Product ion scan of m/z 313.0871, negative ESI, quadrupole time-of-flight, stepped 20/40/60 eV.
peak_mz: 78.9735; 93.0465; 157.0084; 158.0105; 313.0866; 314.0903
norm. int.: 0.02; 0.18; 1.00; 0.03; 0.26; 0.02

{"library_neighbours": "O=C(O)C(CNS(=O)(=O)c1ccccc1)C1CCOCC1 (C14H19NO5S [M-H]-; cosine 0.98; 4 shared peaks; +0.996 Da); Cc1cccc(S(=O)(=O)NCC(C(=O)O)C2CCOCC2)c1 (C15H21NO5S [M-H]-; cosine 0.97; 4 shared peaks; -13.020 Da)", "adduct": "[M-H]-", "candidate_formulas": "C10H19FN2O6S (-1.3 ppm), C13H18N2O5S (+2.3 ppm), C12H19N4O2PS (-7.2 ppm); 62 CHNOPSFCl formulas within 10 ppm", "formula": "C13H18N2O5S", "precursor_ion": "C13H17N2O5S-", "smiles": "O=C(O)C(CNS(=O)(=O)c1cccnc1)C1CCOCC1"}
